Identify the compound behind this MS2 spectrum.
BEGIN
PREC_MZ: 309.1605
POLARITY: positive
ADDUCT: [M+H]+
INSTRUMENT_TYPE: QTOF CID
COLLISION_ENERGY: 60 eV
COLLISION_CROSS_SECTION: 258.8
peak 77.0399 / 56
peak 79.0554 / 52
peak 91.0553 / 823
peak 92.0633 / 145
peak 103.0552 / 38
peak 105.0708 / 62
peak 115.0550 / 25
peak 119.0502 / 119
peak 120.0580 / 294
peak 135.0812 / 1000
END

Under [M+H]+, neutral M equals 309.1605 - 1.0073 = 308.1532 Da.
With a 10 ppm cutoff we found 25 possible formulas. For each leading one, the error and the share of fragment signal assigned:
C16H21FN2O3 -1.3 ppm, 100%
C19H20N2O2 +2.4 ppm, 98%
C17H25O3P -2.9 ppm, 98%
C12H17FN8O +7.4 ppm, 100%
Tied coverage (C19H20N2O2 / C16H21FN2O3). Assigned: C19H20N2O2 | +2.4 ppm | RDBE 11
Consistent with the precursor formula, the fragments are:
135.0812 C9H11O+, loss of C10H10N2O
120.0580 C8H8O+, loss of C11H13N2O
119.0502 C8H7O+, loss of C11H14N2O
105.0708 C8H9+, loss of C11H12N2O2
92.0633 C7H8+, loss of C12H13N2O2
91.0553 C7H7+, loss of C12H14N2O2; benzyl/tropylium
77.0399 C6H5+, loss of C13H16N2O2; phenyl
We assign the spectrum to 3-[(4-methoxy-3-methylphenyl)methyl]-1-(3-phenylprop-2-yn-1-yl)urea, formula C19H20N2O2, SMILES COc1ccc(CNC(=O)NCC#Cc2ccccc2)cc1C.
